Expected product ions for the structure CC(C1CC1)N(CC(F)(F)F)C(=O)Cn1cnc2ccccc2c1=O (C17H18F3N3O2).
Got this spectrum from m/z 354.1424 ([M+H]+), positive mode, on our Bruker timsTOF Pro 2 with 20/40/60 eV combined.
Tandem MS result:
69.070	2
120.045	4
129.046	2
130.029	4
132.045	3
140.032	2
147.056	76
148.054	10
286.080	34
354.143	100
CCS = 179.1
